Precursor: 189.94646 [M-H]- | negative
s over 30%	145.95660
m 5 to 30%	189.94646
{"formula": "C6H3Cl2NO2", "fragments": "145.95660 C5H2Cl2N-", "neutral_losses": "CO2 (carbon dioxide) to 145.95660", "rdbe": "5", "np_class": "Shikimates and Phenylpropanoids; Phenolic acids (C6-C1)", "groups": "carboxylic acid, pyridine, aryl chloride", "smiles": "O=C(O)c1cc(Cl)nc(Cl)c1", "name": "2,6-Dichloroisonicotinic acid", "reported_from": "Phaseolus vulgaris", "instrument": "Orbitrap ID-X", "collision_energy": "NCE 15"}
